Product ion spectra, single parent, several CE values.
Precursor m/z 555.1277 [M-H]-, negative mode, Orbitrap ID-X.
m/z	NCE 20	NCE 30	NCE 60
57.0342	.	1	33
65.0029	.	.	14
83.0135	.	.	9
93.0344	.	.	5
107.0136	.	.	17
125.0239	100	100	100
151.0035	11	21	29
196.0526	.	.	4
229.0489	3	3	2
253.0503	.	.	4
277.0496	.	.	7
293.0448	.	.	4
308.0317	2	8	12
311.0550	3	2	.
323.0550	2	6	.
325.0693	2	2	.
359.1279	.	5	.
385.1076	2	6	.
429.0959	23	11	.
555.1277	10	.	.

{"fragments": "429.0959 C25H17O7-, 308.0317 C17H8O6-, 151.0035 C7H3O4-, 125.0239 C6H5O3-, 107.0136 C6H3O2-, 65.0029 C4HO-, 57.0342 C3H5O-", "formula": "C31H24O10", "smiles": "c1(O)cc(O)c2c(c1)OC(c1ccc(OC)cc1)C(C1C(=O)c3c(O)cc(O)cc3OC1c1ccc(O)cc1)C2=O", "name": "Sikokianin C", "reported_from": "Wikstroemia indica, Wikstroemia sikokiana, Stellera chamaejasme"}
